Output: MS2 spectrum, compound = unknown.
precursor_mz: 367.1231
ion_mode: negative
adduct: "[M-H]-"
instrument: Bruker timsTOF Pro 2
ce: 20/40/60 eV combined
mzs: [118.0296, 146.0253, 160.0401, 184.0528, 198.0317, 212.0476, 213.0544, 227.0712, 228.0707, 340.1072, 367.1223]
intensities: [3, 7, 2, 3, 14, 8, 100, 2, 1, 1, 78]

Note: [M-H]- assumed; M = 367.1231 + 1.0073 = 368.1304 Da.
Taking C19H20N4O2S from the 102 candidates at 10 ppm (-0.9 ppm error, RDBE 12).
Peak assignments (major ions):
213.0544 C11H7N3O2-, loss of C8H12NS
212.0476 C11H6N3O2-, loss of C8H13NS
198.0317 C10H4N3O2-, loss of C9H15NS
Which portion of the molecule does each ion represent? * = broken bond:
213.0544 *Nc1oc(-c2ccc(OC)cc2)nc1C#N
212.0476 *Nc1oc(-c2ccc(OC)cc2)nc1C#N
198.0317 *Nc1oc(-c2ccc(O*)cc2)nc1C#N
Pretty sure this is COc1ccc(-c2nc(C#N)c(NCC(c3cccs3)N(C)C)o2)cc1 - formula checks out as C19H20N4O2S.
